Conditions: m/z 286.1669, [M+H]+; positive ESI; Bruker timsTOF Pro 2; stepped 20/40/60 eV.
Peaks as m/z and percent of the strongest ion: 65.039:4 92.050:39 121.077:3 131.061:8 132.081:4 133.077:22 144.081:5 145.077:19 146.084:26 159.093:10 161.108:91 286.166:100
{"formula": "C15H19N5O", "fragments": "161.108 C10H13N2+; 146.084 C9H10N2+; 145.077 C9H9N2+; 133.077 C8H9N2+; 92.050 C6H6N+", "rdbe": "9", "smiles": "CC(=O)Nc1ccn(C2CCN(c3cc(C)ccn3)C2)n1"}
